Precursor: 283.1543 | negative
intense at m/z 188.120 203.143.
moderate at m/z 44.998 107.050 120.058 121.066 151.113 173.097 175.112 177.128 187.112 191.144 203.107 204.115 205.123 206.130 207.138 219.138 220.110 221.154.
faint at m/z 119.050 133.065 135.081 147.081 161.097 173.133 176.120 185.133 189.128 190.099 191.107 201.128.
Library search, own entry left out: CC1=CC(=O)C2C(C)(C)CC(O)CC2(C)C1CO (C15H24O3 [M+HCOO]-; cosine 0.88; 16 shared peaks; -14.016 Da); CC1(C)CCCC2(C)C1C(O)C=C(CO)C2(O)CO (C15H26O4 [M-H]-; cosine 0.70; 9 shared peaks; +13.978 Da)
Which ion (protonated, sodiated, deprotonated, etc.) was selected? [M-H]-
Which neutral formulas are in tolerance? C8H21FN6O4 (+2.6 ppm), C15H24O5 (-2.8 ppm), C11H20F4N4 (-2.9 ppm); 8 CHNOPSFCl formulas within 5 ppm
Formula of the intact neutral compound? C15H24O5
Fragment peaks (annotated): 203.143 C14H19O-, 203.107 C13H15O2-, 188.120 C13H16O-
What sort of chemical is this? Organic acids and derivatives > Hydroxy acids and derivatives > Alpha hydroxy acids and derivatives
Enter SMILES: CC1(C)CCCC2(C)C1C(O)C=C(CO)C2(O)C(=O)O
Instrument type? Orbitrap ID-X
Collision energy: NCE 60
